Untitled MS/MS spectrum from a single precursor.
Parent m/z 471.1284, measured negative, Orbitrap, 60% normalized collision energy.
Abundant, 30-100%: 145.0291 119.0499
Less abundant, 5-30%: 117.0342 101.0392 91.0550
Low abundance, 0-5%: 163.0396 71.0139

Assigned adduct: [M-H]-. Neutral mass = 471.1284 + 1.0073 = 472.1357 Da.
Candidates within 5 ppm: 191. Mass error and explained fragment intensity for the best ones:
C19H24F4O9 +0.1 ppm, 100%
C21H16N10O4 +0.2 ppm, 100%
C25H25FO6S +0.2 ppm, 100%
C24H24O10 -2.7 ppm, 100%
Equal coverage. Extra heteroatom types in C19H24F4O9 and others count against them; C24H24O10 stands (-2.7 ppm, RDBE 13).
Fragment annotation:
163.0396 C9H7O3-, loss of C15H16O7; coumarate
145.0291 C9H5O2-, loss of C15H18O8
119.0499 C8H7O-, loss of C16H16O9
117.0342 C8H5O-, loss of C16H18O9
101.0392 C8H5-, loss of C16H18O10
91.0550 C7H7-, loss of C17H16O10
Parts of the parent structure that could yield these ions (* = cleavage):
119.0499 *C=Cc1ccc(O)cc1
117.0342 *C=Cc1ccc(O)cc1
The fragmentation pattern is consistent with O=C(C=Cc1ccc(O)cc1)OCC1OC(OC(=Cc2ccccc2)C(=O)O)C(O)C(O)C1O, formula C24H24O10.
